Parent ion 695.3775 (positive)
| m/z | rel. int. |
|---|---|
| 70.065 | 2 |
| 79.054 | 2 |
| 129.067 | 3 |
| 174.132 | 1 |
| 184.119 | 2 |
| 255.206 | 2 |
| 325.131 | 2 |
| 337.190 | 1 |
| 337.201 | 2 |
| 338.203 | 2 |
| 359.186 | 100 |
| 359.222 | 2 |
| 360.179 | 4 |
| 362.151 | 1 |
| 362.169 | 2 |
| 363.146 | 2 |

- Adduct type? [2M+Na]+
- If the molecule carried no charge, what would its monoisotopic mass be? 336.1950
- Which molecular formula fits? C20H24N4O
- What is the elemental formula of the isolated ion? C40H48N8NaO2+
- Which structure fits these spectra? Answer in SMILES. O=C(NCC1CC12CCc1ccccc12)NC1CCc2[nH]ncc2C1
- Instrument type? Bruker timsTOF Pro 2
- Energy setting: 20/40/60 eV combined
- Collision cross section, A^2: 257.0
